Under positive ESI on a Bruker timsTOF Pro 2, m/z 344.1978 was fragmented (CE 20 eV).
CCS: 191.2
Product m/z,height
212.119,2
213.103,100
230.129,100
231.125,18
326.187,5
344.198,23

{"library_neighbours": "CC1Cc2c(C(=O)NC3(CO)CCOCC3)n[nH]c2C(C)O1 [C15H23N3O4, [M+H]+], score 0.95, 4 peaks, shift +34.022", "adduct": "[M+H]+", "formula": "C19H25N3O3", "groups": "amide, alcohol, benzene ring, pyrazole", "smiles": "Cc1cc(C)cc(-n2nc(C(=O)NC3(CO)CCOCC3)cc2C)c1"}
